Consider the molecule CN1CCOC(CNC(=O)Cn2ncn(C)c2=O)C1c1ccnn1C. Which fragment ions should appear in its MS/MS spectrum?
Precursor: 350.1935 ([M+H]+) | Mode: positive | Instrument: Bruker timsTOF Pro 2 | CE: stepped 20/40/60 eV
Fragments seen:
mz,intensity,formula
86.0610,63,C4H8NO+
95.0615,48,C5H7N2+
109.0768,76,C6H9N2+
112.0513,531,C4H6N3O+
112.0764,462,C6H10NO+
121.0767,44,C7H9N2+
125.0716,533,C6H9N2O+
135.0922,65,C8H11N2+
137.0727,132,C7H9N2O+
140.0462,83,C5H6N3O2+
182.1295,337,C9H16N3O+
194.1294,511,C10H16N3O+
254.1255,551,C10H16N5O3+
293.1365,436,C12H17N6O3+
319.1522,182,C14H19N6O3+
350.1946,999,C15H24N7O3+
CCS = 175.0
